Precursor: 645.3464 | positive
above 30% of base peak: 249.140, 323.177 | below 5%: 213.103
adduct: [2M+H]+
formula: C17H23FN2O3
precursor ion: C34H47F2N4O6+
fragments: 323.177 C17H24FN2O3+; 213.103 C10H14FN2O2+
groups: ester; amide; aniline nitrogen; benzene ring; aryl fluoride
smiles: C1CCCC(C(=O)Nc2cc(NCC(=O)OCC)ccc2F)C1
name: ethyl 2-[(3-cyclohexaneamido-4-fluorophenyl)amino]acetate
instrument: Bruker timsTOF Pro 2
collision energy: 40 eV
ccs: 253.5
